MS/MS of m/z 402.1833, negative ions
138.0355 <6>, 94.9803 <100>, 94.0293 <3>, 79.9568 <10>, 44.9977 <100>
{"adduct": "[M+HCOO]-", "formula": "C20H24FN3O2", "smiles": "CC1(N)CCCCC1C(=O)NCc1ccc(Oc2cccnc2)c(F)c1", "instrument": "Orbitrap ID-X", "collision_energy": "NCE 60"}
